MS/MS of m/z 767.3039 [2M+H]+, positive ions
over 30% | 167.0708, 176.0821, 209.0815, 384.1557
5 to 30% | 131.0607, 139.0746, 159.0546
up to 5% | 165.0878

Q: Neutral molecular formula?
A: C20H21N3O5
Q: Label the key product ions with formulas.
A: 384.1557 C20H22N3O5+, 176.0821 C9H10N3O+, 167.0708 C9H11O3+
Q: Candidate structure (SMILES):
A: COc1ccc(C(CC(=O)O)NC(=O)Cc2n[nH]c3ccccc23)cc1OC
Q: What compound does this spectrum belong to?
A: 3-(3,4-dimethoxyphenyl)-3-[2-(1H-indazol-3-yl)acetamido]propanoic acid
Q: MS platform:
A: Bruker timsTOF Pro 2
Q: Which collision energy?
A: stepped 20/40/60 eV
Q: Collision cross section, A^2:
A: 263.9
